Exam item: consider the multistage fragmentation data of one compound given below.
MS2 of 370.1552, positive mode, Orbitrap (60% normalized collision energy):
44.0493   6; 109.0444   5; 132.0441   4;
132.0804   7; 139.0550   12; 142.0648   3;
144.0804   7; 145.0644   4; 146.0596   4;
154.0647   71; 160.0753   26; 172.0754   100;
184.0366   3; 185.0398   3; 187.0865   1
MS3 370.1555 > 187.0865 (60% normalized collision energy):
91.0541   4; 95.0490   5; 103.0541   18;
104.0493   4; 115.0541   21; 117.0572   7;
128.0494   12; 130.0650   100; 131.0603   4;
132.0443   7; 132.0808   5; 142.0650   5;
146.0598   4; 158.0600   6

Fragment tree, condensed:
C20H21FN3O3+ -(C9H10FNO2)-> C11H11N2O+
ADDUCT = [M+H]+
FORMULA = C20H20FN3O3
SMILES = COc1cc(F)cc(CNC(=O)N2CCC3(C2)C(=O)Nc2ccccc23)c1
